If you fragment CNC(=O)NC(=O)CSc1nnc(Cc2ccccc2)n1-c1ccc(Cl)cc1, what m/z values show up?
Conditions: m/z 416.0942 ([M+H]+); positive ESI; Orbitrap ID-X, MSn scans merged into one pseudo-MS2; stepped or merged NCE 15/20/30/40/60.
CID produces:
M/Z = 385.0515 91.0539 145.0757 342.0457 115.0538 300.0357 117.0696 301.0435
Relative = 1.00 0.73 0.30 0.20 0.11 0.10 0.08 0.06
assignment = [C18H14ClN4O2S+] [C7H7+] - [C17H13ClN3OS+] - [C15H11ClN3S+] - -
